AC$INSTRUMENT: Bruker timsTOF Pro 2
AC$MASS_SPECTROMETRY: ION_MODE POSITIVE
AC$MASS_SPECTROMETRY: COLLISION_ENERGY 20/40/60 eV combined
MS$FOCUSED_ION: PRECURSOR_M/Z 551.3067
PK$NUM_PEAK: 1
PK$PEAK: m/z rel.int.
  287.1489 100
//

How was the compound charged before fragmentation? [2M+Na]+. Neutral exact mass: 264.1586. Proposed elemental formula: C13H20N4O2.
